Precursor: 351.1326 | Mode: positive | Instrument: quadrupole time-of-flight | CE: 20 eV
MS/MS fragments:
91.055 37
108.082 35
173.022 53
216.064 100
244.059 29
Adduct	[M+H]+
Formula	C18H17F3N2O2
Groups	amide; benzene ring; trifluoromethyl
Smiles	CC(NC(=O)c1ccccc1C(F)(F)F)C(=O)NCc1ccccc1
